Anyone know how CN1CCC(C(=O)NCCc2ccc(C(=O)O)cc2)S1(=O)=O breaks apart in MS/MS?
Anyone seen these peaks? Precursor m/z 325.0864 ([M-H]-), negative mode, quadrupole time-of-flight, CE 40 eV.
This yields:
238.0534:0.07(C11H12NO3S-) 190.0546:0.06(C7H12NO3S-) 174.0927:0.53(C11H12NO-) 147.0444:0.07(C9H7O2-)
146.0606:0.18(C9H8NO-) 134.0282:0.08(C4H8NO2S-) 113.0720:0.13(C5H9N2O-) 103.0555:0.16(C8H7-)
91.0558:0.45(C7H7-) 90.9865:1.00(C2H3O2S-) 70.0306:0.15(C3H4NO-) 63.9631:0.09(O2S-)
CCS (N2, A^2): 170.6
